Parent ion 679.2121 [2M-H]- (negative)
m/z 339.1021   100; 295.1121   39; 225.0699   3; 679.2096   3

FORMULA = C15H20N2O5S
GROUPS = carboxylic acid, amide, aniline nitrogen, sulfonamide, benzene ring
SMILES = Cc1ccc(NC(=O)C(C)(C)C(=O)O)cc1N1CCCS1(=O)=O
INSTRUMENT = Bruker timsTOF Pro 2
COLLISION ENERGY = 20 eV
CCS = 235.1
